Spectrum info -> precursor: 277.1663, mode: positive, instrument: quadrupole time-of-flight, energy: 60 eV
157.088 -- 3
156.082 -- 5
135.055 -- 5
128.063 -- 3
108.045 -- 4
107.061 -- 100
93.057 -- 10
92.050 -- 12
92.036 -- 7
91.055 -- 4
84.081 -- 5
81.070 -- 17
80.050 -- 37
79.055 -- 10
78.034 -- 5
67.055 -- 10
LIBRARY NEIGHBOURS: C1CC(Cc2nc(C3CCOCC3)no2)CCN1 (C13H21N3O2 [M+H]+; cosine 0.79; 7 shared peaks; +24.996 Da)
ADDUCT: [M+H]+
NEUTRAL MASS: 276.1586
FORMULA: C14H20N4O2
GROUPS: amide; primary amine; pyridine
SMILES: NC(=O)c1ccc(CNC(=O)CC2CCC(N)C2)cn1
NAME: 5-({2-[(1R,3S)-3-aminocyclopentyl]acetamido}methyl)pyridine-2-carboxamide
